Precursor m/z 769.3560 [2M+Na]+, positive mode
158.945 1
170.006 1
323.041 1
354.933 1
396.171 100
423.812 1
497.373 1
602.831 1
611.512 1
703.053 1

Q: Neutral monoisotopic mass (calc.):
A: 373.1824
Q: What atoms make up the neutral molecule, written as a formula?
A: C20H27N3O2S
Q: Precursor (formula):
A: C40H54N6NaO4S2+
Q: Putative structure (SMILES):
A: COc1ccc(C2CCCN2C(=O)CNC(C)(C)c2ncc(C)s2)cc1
Q: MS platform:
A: Bruker timsTOF Pro 2
Q: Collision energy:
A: 40 eV
Q: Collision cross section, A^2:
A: 276.3
